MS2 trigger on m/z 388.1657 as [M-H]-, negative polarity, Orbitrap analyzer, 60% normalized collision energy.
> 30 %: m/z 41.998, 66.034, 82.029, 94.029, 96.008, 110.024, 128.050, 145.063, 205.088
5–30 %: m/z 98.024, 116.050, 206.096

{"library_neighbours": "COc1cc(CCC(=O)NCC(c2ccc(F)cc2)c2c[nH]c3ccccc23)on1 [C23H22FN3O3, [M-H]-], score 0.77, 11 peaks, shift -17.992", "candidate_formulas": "C23H23N3O3 (-2.5 ppm), C16H28FN5OS2 (+2.7 ppm), C14H25FN7O3P (-2.8 ppm), C17H28ClN3O5 (+3.2 ppm), C11H20F5N9O (+4.8 ppm); 47 CHNOPSFCl formulas within 5 ppm", "formula": "C23H23N3O3", "diagnostic_ions": "41.998 = cyanate", "groups": "amide; methoxy; benzene ring; indole", "smiles": "COc1cc(CCC(=O)NCC(c2ccccc2)c2c[nH]c3ccccc23)on1", "name": "N-[2-(1H-indol-3-yl)-2-phenylethyl]-3-(3-methoxy-1,2-oxazol-5-yl)propanamide"}
